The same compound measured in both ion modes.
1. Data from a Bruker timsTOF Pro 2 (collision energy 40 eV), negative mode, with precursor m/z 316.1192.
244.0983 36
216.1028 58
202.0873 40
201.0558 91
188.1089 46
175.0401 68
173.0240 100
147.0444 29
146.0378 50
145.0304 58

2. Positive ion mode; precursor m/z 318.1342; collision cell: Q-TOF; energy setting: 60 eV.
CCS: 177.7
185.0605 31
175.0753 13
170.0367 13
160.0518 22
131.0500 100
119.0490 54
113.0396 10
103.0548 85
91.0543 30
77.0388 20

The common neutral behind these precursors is 317.1265 from 316.1192 as [M-H]-; 317.1269 from 318.1342 as [M+H]+.
Which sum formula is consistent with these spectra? C17H19NO5
What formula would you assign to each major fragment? from the [M+H]+ precursor, 185.0605 C12H9O2+, 131.0500 C9H7O+, 119.0490 C8H7O+, 103.0548 C8H7+, 91.0543 C7H7+
Putative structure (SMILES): O=C(O)C1CCCN1C(=O)C1CC1c1ccc2c(c1)OCCO2
